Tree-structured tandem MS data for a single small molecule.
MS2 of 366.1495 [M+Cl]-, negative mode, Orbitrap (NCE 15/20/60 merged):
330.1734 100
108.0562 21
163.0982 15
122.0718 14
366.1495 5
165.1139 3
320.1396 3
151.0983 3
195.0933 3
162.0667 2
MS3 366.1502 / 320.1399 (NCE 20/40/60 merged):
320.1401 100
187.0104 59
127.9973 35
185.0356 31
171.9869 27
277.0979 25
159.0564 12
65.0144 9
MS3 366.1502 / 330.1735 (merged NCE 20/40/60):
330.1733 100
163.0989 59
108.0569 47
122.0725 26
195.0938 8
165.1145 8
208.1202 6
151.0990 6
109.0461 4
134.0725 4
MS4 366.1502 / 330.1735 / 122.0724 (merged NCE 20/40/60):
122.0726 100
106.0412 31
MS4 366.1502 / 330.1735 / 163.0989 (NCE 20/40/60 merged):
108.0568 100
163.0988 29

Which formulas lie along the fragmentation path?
C17H22ClFN5O-, minus CHFN gives C16H21ClN4O-
C17H22ClFN5O-, minus ClH gives C17H21FN5O-, minus C11H13FN2O gives C6H8N3-
C17H22ClFN5O-, minus ClH gives C17H21FN5O-, minus C9H10FNO gives C8H11N4-
Formula: C17H22FN5O
Smiles: Cc1nc(C2CCN(CC(=O)NCc3ccc(C)c(F)c3)C2)n[nH]1
